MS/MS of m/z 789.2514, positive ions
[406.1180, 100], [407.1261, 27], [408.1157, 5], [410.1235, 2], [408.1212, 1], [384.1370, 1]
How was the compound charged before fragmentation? [2M+Na]+. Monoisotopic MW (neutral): 383.1315. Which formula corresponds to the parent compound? C17H22FN3O4S. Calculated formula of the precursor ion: C34H44F2N6NaO8S2+. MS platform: Bruker timsTOF Pro 2. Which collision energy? 20 eV. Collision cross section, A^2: 260.2.
